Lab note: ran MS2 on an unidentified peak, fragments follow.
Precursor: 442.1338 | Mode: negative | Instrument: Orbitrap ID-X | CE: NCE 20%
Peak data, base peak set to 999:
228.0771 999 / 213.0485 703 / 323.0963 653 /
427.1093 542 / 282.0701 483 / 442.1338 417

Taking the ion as [M-H]-, the neutral mass is 442.1338 + 1.0073 = 443.1411 Da.
111 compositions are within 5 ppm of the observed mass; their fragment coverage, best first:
C24H21N5O2S -1.2 ppm, 100%
C18H20F3N5O5 -1.3 ppm, 100%
C18H24Cl2FN7O +1.7 ppm, 100%
Fragment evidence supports C24H21N5O2S and C18H20F3N5O5 equally; accepted formula C24H21N5O2S at -1.2 ppm with RDBE 17.
Subformula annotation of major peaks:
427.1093 C23H17N5O2S-, loss of a methyl radical (CH3)
228.0771 C12H10N3O2-, loss of C12H10N2S
213.0485 C12H9N2S-, loss of C12H11N3O2
Taken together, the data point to Cc1nn(-c2ccccc2)c2sc(C(=O)Nc3c(C)n(C)n(-c4ccccc4)c3=O)cc12 (C24H21N5O2S).
Caveat: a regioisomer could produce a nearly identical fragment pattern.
